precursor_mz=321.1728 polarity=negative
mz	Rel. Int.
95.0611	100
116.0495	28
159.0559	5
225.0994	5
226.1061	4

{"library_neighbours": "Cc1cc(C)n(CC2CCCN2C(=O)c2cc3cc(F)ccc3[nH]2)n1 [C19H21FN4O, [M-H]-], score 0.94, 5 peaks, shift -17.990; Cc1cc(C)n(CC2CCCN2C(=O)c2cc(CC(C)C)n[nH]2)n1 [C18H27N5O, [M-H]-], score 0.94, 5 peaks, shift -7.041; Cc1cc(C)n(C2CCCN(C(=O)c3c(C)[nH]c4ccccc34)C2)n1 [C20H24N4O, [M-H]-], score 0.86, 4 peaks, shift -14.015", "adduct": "[M-H]-", "formula": "C19H22N4O", "fragments": "225.0994 C14H13N2O-, 159.0559 C9H7N2O-, 116.0495 C8H6N-, 95.0611 C5H7N2-", "smiles": "Cc1cc(C)n(CC2CCCN2C(=O)c2cc3ccccc3[nH]2)n1", "instrument": "Bruker timsTOF Pro 2", "collision_energy": "40 eV", "ccs": "181.4"}
